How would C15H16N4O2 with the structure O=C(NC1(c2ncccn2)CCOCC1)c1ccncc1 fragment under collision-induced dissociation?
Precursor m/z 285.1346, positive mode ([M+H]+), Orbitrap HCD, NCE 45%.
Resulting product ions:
High [30-100%]: 123.0549 [C6H7N2O+]
Mid [5-30%]: 80.0491 [C5H6N+]	133.0757 [C8H9N2+]	95.0601 [C5H7N2+]
Low [0-5%]: 285.1349 [C15H17N4O2+]	106.0284 [C6H4NO+]	163.0864 [C9H11N2O+]	135.0914 [C8H11N2+]	161.0707 [C9H9N2O+]	96.0441 [C5H6NO+]
